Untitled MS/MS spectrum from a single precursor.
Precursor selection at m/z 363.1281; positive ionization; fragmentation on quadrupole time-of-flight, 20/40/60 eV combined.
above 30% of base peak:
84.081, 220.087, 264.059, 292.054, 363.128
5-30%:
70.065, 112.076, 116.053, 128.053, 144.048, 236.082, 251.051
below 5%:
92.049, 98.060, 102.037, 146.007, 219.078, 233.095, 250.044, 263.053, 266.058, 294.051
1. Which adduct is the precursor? [M+H]+
2. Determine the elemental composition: C20H18N4OS
3. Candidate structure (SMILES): O=C(CSc1nc2ccccc2c2nc3ccccc3n12)N1CCCC1
